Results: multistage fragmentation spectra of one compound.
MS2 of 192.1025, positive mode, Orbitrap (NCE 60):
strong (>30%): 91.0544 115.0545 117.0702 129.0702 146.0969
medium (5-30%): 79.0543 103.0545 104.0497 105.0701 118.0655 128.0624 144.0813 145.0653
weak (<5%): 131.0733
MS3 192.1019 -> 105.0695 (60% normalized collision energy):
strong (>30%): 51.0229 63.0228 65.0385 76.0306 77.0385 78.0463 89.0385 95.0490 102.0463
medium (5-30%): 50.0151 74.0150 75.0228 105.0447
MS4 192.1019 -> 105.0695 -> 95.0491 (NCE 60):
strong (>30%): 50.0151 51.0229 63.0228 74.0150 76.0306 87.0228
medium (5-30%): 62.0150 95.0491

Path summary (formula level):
C11H14NO2+ -(C3H5NO2)-> C8H9+
State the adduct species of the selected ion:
[M+H]+
Formula:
C11H13NO2
Structure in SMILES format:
O=C(O)C1NCCC1c1ccccc1
